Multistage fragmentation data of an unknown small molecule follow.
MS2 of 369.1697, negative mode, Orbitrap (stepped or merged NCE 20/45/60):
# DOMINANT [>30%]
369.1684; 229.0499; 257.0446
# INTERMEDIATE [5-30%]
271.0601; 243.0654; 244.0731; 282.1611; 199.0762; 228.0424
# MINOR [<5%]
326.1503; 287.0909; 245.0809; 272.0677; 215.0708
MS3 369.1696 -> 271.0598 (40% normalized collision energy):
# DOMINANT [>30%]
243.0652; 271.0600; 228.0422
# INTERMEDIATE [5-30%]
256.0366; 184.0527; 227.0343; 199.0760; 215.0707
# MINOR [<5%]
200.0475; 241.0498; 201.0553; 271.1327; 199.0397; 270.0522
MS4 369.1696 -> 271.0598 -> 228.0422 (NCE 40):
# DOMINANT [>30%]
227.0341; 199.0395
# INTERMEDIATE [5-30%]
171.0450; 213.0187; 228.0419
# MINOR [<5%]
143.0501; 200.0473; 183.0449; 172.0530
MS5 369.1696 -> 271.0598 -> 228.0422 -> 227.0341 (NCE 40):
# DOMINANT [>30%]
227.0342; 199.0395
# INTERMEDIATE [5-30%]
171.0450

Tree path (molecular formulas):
C22H25O5- -(C7H14)-> C15H11O5- -(C2H3O)-> C13H8O4- -(H)-> C13H7O4-
1. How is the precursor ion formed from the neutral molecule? [M-H]-
2. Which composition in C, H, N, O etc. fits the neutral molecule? C22H26O5
3. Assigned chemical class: Organoheterocyclic compounds / Naphthofurans
4. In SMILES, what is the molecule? COC1=C(C)C(=O)c2c(cc(O)c3c2OC(C)C3(C)CCC=C(C)C)C1=O
5. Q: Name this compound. Furaquinocin C
